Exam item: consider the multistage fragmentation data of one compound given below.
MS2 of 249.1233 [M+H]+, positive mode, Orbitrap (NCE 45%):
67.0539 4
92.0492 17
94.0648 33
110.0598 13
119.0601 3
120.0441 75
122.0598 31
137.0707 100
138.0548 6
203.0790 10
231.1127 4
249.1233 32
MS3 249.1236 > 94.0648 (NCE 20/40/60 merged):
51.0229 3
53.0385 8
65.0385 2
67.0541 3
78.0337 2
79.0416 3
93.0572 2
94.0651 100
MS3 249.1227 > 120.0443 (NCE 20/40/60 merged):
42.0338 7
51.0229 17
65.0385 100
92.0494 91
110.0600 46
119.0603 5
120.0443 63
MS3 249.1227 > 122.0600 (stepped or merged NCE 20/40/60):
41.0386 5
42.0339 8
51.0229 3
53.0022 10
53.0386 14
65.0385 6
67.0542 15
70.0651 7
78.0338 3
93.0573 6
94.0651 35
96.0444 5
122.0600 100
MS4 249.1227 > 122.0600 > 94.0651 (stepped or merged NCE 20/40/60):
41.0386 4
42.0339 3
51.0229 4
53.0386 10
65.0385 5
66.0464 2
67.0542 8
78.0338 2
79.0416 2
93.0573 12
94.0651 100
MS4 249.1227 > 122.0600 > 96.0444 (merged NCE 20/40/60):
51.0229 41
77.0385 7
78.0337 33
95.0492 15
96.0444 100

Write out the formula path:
C13H17N2O3+ -(C7H9NO3)-> C6H8N+
C13H17N2O3+ -(C6H11NO2)-> C7H6NO+
C13H17N2O3+ -(C6H9NO2)-> C7H8NO+ -(CO)-> C6H8N+
C13H17N2O3+ -(C6H9NO2)-> C7H8NO+ -(C2H2)-> C5H6NO+
{"formula": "C13H16N2O3", "smiles": "Cc1ccc(C(=O)NC2CCC(C(=O)O)C2)cn1"}
